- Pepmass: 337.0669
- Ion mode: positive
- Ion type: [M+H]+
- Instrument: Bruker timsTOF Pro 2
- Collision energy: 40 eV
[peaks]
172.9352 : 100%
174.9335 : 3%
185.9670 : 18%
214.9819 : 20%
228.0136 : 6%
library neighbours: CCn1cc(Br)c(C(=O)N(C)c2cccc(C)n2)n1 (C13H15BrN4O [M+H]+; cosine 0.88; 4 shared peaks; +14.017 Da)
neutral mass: 336.0586
formula: C14H17BrN4O
fragments: 228.0136 C8H11BrN3+, 214.9819 C7H8BrN2O+, 185.9670 C5H5BrN3+, 172.9352 C4H2BrN2O+
groups: amide; pyridine; pyrazole; aryl bromide
smiles: n1(C(C)C)cc(Br)c(C(=O)N(C)c2ncccc2C)n1
